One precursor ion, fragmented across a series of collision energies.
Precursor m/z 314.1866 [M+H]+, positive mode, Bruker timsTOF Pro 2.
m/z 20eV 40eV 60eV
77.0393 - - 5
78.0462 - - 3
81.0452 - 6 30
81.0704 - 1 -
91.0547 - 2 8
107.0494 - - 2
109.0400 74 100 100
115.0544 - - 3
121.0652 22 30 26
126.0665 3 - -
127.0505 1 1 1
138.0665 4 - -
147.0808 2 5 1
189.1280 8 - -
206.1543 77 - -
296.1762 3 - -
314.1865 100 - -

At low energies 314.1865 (C18H24N3O2+) dominates the spectrum; 109.0400 (C5H5N2O+) does so at high energies.
Fragments: 206.1543 C13H20NO+, 121.0652 C8H9O+, 109.0400 C5H5N2O+, 81.0452 C4H5N2+
Formula: C18H23N3O2
Smiles: COc1ccc(C2CCCCCN2C(=O)c2c[nH]c(C)n2)cc1
Name: 2-(4-methoxyphenyl)-1-(2-methyl-1H-imidazole-4-carbonyl)azepane
